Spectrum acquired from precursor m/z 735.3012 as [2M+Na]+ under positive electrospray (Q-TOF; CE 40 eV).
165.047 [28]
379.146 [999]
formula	C20H24N2O2S
smiles	Cc1cc2c(cc1C)C1(CCO2)CC1C(=O)NC(C)(C)c1nccs1
